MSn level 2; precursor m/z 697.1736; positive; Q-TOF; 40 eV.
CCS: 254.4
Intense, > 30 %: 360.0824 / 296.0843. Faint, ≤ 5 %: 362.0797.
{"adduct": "[2M+Na]+", "neutral_mass": "337.0919", "formula": "C15H19N3O2S2", "precursor_ion": "C30H38N6NaO4S4+", "rdbe": "8"}
